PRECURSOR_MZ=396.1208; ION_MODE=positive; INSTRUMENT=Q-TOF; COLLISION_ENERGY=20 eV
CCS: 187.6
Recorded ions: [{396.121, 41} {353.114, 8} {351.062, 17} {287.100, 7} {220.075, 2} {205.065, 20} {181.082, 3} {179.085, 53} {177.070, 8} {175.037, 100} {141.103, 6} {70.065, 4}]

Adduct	[M+H]+
Formula	C15H20F3N3O4S
Smiles	CCNS(=O)(=O)C1CCN(C(=O)NCc2ccc(OC(F)(F)F)cc2)C1
Name	3-(ethylsulfamoyl)-N-{[4-(trifluoromethoxy)phenyl]methyl}pyrrolidine-1-carboxamide
